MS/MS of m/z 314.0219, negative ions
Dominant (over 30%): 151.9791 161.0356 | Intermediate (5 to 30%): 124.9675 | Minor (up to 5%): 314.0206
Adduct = [M-H]-
Candidate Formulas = C12H8F3N3O2S (+0.8 ppm), C11H10ClF4NO3 (+2.0 ppm), C12H11FNO6P (-5.2 ppm), C7H15ClN5O3PS (-9.5 ppm); 74 CHNOPSFCl formulas within 10 ppm
Formula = C12H8F3N3O2S
Precursor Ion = C12H7F3N3O2S-
Fragments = 161.0356 C8H5N2O2-, 151.9791 C4HF3NS-
Smiles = NC(=O)c1ccc(NC(=O)c2scnc2C(F)(F)F)cc1
Instrument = Bruker timsTOF Pro 2
Collision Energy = 20 eV
Ccs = 174.2
